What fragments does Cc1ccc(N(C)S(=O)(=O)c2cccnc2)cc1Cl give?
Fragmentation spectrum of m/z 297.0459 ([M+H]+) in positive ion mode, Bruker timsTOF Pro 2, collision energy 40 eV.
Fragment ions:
Ion m/z: 79.042 154.042 155.050 144.012 96.045 120.081
Intensity: 100 45 34 26 7 7
CCS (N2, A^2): 166.1
